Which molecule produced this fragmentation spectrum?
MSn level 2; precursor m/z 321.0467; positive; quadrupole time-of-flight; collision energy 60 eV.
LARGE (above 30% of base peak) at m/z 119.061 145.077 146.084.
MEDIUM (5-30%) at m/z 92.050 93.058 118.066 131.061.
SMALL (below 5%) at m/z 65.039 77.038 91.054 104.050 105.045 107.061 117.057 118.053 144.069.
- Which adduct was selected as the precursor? [M+H]+
- Anyone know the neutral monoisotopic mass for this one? 320.0386
- Annotate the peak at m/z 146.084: C9H10N2+
- Give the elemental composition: C15H13ClN2O2S
- Degrees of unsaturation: 10
- Structural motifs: benzene ring; pyridine; imidazole; aryl chloride
- Predicted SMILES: Cc1cccn2cc(CS(=O)(=O)c3cccc(Cl)c3)nc12
